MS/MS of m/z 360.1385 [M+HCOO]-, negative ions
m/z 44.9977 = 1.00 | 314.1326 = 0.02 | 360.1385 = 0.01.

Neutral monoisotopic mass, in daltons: 315.1405
Formulas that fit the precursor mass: C17H21N3OS (-0.7 ppm), C12H24F2NO4P (-2.6 ppm), C14H19F2N3O3 (+2.7 ppm), C10H18FN9S (+4.1 ppm), C18H22NO2P (+4.7 ppm); 15 CHNOPSFCl formulas within 5 ppm
From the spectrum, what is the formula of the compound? C17H21N3OS
How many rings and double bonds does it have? 9
Structure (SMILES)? CC1(C)CCC(NC(=O)NCc2nccs2)c2ccccc21
Instrument: Orbitrap ID-X
Energy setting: merged NCE 15/20/60
